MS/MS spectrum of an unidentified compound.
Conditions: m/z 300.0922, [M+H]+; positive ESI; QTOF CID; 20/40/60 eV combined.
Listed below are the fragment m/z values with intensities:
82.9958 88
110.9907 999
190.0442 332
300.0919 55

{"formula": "C14H13N5OS", "smiles": "c1cc(C)nnc1-n1nc(C)cc1NC(=O)c1ccsc1"}
